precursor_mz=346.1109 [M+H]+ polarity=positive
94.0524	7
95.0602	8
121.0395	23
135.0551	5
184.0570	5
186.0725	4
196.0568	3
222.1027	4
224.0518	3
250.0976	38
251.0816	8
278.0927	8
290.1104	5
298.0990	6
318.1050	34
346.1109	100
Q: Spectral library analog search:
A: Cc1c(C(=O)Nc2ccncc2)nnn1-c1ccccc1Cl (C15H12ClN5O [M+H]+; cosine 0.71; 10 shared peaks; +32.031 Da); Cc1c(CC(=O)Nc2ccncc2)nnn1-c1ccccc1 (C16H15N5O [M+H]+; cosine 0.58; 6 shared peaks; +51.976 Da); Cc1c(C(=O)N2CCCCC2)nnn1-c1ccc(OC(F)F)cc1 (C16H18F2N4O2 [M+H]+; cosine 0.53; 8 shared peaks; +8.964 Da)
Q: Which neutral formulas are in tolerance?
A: C16H13F2N5O2 (-0.3 ppm), C18H17ClFN3O (-2.3 ppm), C13H19F4NO3S (+4.2 ppm); 38 CHNOPSFCl formulas within 5 ppm
Q: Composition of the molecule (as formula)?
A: C16H13F2N5O2
Q: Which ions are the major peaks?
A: 121.0395 C6H5N2O+, 95.0602 C5H7N2+
Q: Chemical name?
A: 1-[4-(difluoromethoxy)phenyl]-5-methyl-N-(3-pyridinyl)-1H-1,2,3-triazole-4-carboxamide
Q: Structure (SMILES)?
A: Cc1c(C(=O)Nc2cccnc2)nnn1-c1ccc(OC(F)F)cc1
Q: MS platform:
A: Orbitrap ID-X
Q: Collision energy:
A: NCE 20
